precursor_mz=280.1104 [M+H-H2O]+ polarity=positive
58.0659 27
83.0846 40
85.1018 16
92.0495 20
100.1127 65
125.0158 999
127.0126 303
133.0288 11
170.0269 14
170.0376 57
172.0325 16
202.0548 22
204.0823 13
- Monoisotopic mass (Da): 297.1132
- Formulas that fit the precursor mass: C14H12FN7 (-0.4 ppm), C15H20ClNO3 (+1.7 ppm), C11H21F2N3S2 (-2.7 ppm), C11H13F2N7O (-4.3 ppm), C10H17F6NO2 (-9.0 ppm); 32 CHNOPSFCl formulas within 10 ppm
- Suggest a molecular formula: C15H20ClNO3
- Which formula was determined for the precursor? C15H19ClNO2+
- Assign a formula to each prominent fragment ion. 170.0376 C8H9ClNO+, 125.0158 C7H6Cl+, 100.1127 C6H14N+
- Any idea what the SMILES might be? CC(C)(C(=O)O)C(C)(C)NC(=O)Cc1cccc(Cl)c1
- MS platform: Bruker timsTOF Pro 2
- Which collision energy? 40 eV
- Collision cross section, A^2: 161.2
